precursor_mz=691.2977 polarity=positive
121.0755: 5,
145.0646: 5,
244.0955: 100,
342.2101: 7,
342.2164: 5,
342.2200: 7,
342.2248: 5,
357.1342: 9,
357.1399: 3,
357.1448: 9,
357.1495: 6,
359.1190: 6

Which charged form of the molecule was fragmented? [2M+Na]+. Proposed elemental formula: C17H22N2O5. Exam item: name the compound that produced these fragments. 4-[3-acetamido-3-(4-methylphenyl)propanoyl]morpholine-3-carboxylic acid. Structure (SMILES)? CC(=O)NC(CC(=O)N1CCOCC1C(=O)O)c1ccc(C)cc1. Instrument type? Bruker timsTOF Pro 2. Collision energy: 60 eV. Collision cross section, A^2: 266.5.
